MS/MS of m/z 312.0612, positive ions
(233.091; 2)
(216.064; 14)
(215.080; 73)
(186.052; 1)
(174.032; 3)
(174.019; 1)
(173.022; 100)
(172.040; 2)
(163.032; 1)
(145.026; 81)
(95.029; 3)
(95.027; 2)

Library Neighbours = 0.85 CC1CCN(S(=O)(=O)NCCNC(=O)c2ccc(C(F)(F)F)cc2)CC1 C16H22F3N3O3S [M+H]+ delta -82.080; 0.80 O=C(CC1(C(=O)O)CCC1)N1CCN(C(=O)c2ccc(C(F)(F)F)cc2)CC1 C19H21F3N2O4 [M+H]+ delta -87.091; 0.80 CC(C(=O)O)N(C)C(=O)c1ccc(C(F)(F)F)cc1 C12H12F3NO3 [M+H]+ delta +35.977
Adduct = [M+H]+
Formula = C10H12F3N3O3S
Fragments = 216.064 C10H9F3NO+, 215.080 C10H10F3N2+, 173.022 C8H4F3O+, 145.026 C7H4F3+
Rdbe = 5
Smiles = NS(=O)(=O)NCCNC(=O)c1ccc(C(F)(F)F)cc1
Instrument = Bruker timsTOF Pro 2
Collision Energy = stepped 20/40/60 eV
Ccs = 166.0
